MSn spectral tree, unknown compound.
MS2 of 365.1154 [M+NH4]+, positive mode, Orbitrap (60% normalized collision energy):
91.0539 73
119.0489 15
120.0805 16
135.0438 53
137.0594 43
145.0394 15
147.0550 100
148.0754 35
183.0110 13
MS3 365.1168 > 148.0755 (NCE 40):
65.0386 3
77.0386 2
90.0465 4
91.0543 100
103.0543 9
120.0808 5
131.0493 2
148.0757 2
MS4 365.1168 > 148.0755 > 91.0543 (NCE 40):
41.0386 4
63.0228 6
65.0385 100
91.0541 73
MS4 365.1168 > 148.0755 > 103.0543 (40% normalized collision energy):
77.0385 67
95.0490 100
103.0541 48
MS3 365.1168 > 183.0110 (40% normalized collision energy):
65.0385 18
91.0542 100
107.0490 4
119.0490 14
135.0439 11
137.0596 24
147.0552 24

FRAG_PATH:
C17H21N2O5S+ -(C8H11NO4S)-> C9H10NO+ -(C2H3NO)-> C7H7+
C17H21N2O5S+ -(C8H11NO4S)-> C9H10NO+ -(CH3NO)-> C8H7+
C17H21N2O5S+ -(C9H14N2O2)-> C8H7O3S+
formula: C17H17NO5S
smiles: O=C(O)c1cccc(CCNS(=O)(=O)c2ccc3c(c2)CCO3)c1
